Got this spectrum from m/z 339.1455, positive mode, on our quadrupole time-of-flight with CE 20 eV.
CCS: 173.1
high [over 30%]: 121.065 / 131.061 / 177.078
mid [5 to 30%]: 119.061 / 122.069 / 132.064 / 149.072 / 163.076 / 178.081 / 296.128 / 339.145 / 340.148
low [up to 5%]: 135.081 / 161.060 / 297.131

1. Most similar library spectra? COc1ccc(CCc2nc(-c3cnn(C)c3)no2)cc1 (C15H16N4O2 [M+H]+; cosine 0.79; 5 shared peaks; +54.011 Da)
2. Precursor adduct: [M+H]+
3. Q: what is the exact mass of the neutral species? 338.1379
4. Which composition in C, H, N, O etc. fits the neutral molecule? C18H18N4O3
5. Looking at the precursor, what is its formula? C18H19N4O3+
6. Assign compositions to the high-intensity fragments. 177.078 C8H9N4O+; 163.076 C10H11O2+; 121.065 C8H9O+
7. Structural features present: ester, methoxy, benzene ring
8. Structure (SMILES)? n1(-c2ccccc2)nnnc1COC(=O)CCc1ccc(OC)cc1
